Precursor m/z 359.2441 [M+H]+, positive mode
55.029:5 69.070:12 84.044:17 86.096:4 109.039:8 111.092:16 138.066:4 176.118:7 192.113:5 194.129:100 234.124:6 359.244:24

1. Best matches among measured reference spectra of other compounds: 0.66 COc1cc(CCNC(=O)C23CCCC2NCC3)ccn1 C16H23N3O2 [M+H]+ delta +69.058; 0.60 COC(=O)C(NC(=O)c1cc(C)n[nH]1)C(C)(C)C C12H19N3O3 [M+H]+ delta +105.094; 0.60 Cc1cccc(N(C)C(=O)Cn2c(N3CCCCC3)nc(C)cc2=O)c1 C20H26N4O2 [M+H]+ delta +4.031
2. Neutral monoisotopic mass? 358.2369
3. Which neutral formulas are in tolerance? C20H30N4O2 (-0.1 ppm), C10H28F2N10O2 (+1.0 ppm), C17H31FN4O3 (-3.3 ppm), C19H34O6 (+3.6 ppm), C13H27FN10O (+4.2 ppm); 14 CHNOPSFCl formulas within 5 ppm
4. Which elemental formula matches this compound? C20H30N4O2
5. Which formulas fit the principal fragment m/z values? 194.129 C10H16N3O+, 176.118 C10H14N3+, 109.039 C5H5N2O+, 84.044 C4H6NO+, 69.070 C5H9+
6. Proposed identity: N-[2-(CYCLOHEX-1-EN-1-YL)ETHYL]-2-[4-METHYL-6-OXO-2-(PIPERIDIN-1-YL)-1,6-DIHYDROPYRIMIDIN-1-YL]ACETAMIDE
7. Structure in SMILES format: Cc1cc(=O)n(CC(=O)NCCC2=CCCCC2)c(N2CCCCC2)n1
8. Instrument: Orbitrap ID-X, MSn scans merged into one pseudo-MS2
9. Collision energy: merged NCE 20/40/45/60
